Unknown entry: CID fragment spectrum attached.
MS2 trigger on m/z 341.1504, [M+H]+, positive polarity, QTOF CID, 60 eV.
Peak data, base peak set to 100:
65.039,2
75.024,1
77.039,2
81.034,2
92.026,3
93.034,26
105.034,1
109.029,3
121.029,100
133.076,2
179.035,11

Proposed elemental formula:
C19H20N2O4
What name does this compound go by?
2-[4-(5-methyl-2,3,4,5-tetrahydro-1H-1,5-benzodiazepine-1-carbonyl)phenoxy]acetic acid
Any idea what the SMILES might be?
CN1CCCN(C(=O)c2ccc(OCC(=O)O)cc2)c2ccccc21
